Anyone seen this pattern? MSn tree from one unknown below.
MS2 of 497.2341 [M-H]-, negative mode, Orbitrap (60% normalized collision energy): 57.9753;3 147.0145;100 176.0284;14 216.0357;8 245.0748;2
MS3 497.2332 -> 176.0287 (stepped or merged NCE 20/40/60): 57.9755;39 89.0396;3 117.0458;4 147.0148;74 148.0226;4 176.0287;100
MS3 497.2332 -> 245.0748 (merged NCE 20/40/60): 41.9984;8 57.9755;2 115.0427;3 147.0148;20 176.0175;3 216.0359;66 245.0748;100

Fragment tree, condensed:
C25H33N6O3S- -(C17H27N3O3)-> C8H6N3S-
C25H33N6O3S- -(C12H20N4O2)-> C13H13N2OS-
1. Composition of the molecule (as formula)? C25H34N6O3S
2. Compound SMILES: CNC(C)C(=O)NC(C(=O)N1CCCC1C(=O)Nc1snnc1-c1ccccc1)C1CCCCC1
